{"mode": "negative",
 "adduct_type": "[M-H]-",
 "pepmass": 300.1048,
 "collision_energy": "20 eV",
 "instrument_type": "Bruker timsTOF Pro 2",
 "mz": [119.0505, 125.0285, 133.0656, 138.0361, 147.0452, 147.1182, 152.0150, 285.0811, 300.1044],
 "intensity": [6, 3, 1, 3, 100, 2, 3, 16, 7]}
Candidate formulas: C10H22ClFN3O2P (-0.5 ppm), C17H16FNO3 (+2.2 ppm), C10H19N7S2 (-7.5 ppm), C14H20FNO3S (-9.0 ppm), C12H14F3N5O (-9.9 ppm); 39 CHNOPSFCl formulas within 10 ppm. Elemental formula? C17H16FNO3. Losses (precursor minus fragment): CH3 (a methyl radical) to 285.0811. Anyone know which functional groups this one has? amide, methoxy, benzene ring, aryl fluoride. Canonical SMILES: COc1ccc(NC(=O)C2COc3ccccc3C2)cc1F.
